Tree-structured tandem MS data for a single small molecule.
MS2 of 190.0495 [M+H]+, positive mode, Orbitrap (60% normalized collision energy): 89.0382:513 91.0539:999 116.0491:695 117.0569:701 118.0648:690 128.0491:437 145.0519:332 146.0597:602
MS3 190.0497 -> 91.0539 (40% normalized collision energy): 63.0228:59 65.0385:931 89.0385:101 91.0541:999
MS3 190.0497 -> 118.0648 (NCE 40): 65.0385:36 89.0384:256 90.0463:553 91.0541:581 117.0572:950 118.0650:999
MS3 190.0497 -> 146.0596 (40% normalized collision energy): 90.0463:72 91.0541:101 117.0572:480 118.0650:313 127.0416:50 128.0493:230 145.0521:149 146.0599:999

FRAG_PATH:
C10H8NO3+ -(C2O3)-> C8H8N+
C10H8NO3+ -(CO2)-> C9H8NO+
Formula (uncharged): C10H7NO3. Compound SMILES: O=C(O)c1cccc(-c2cnco2)c1. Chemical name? 3-(1,3-oxazol-5-yl)benzoic Acid.
